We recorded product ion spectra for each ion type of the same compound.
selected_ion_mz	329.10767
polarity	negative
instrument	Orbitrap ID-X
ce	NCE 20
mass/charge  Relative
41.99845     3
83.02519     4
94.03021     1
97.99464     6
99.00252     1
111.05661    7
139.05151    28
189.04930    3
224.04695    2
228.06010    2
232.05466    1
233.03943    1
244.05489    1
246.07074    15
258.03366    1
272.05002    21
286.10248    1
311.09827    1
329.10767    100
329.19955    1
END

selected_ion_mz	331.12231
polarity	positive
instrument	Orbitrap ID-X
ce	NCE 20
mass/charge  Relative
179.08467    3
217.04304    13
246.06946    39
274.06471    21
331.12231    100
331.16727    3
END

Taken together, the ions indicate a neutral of 330.1149 from 329.10767 as [M-H]-; 330.1150 from 331.12231 as [M+H]+.
1. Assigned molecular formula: C16H18N4O2S
2. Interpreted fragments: from the [M+H]+ precursor, 274.06471 C13H12N3O2S+, 246.06946 C12H12N3OS+, 217.04304 C11H9N2OS+
3. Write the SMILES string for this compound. C=CCNC(=O)CNC(=O)c1cccc(-n2ccnc2SC)c1
4. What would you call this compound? 2-({3-[2-(methylsulfanyl)-1H-imidazol-1-yl]phenyl}formamido)-N-(prop-2-en-1-yl)acetamide
